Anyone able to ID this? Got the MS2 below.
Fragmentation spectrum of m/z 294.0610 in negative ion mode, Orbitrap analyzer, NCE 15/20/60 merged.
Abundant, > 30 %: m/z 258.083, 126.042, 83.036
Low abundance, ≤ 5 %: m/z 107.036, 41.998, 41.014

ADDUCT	[M+Cl]-
NEUTRAL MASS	259.0917
PRECURSOR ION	C8H13ClN5O5-
NEUTRAL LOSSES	ClH (hydrogen chloride) to 258.083
DIAGNOSTIC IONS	41.998 = cyanate
FORMULA	C8H13N5O5
GROUPS	alcohol, aniline nitrogen
NAME	6-Amino-5-azacytidine
SMILES	Nc1nc(N)n(C2OC(CO)C(O)C2O)c(=O)n1
